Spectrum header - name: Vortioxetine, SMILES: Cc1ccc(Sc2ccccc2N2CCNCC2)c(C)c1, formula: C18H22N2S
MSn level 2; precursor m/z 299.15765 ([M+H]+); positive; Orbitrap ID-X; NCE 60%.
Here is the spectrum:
Abundant (30-100%): 109.01050 [C6H5S+], 120.08071 [C8H10N+], 150.03732 [C8H8NS+] | Less abundant (5-30%): 44.04937 [C2H6N+], 106.06497 [C7H8N+], 117.05723 [C8H7N+], 118.06503 [C8H8N+], 136.02163 [C7H6NS+]
